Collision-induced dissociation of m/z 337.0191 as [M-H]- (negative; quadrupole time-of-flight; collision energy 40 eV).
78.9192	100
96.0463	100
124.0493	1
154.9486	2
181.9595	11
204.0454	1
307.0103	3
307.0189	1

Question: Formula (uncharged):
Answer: C14H15BrN2O3
Question: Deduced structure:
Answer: Cc1nc(C)c(C(=O)NC(CO)c2ccc(Br)cc2)o1
